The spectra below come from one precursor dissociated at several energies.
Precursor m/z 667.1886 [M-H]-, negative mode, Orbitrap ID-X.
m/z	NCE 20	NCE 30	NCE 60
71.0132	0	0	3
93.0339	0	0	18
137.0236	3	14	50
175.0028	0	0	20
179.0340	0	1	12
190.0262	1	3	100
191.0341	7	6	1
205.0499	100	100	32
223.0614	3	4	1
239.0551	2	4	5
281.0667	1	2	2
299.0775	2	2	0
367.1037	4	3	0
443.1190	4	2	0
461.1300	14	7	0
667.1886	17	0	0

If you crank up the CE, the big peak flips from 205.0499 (C11H9O4-) to 190.0262 (C10H6O4-).
formula	C30H36O17
class	Phenylpropanoids and polyketides / Cinnamic acids and derivatives
np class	Shikimates and Phenylpropanoids > Phenylpropanoids (C6-C3)
smiles	COc1cc(C=CC(=O)OC2C(O)C(CO)OC2(CO)OC2OC(COC(=O)c3ccc(O)cc3)C(O)C(O)C2O)cc(OC)c1O
name	Tenuifoliside B
main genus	Polygala
